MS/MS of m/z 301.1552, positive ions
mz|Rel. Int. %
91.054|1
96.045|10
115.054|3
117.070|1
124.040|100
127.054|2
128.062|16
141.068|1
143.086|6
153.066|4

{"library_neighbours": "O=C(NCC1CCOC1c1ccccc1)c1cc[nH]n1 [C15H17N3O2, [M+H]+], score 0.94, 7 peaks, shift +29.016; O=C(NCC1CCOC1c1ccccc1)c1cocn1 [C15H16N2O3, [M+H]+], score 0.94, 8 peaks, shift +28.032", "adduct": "[M+H]+", "neutral_mass": "300.1474", "formula": "C17H20N2O3", "smiles": "CCc1nc(C(=O)NCC2CCOC2c2ccccc2)co1", "name": "2-ethyl-N-{[(2S,3R)-2-phenyloxolan-3-yl]methyl}-1,3-oxazole-4-carboxamide", "instrument": "Bruker timsTOF Pro 2", "collision_energy": "40 eV", "ccs": "172.6"}
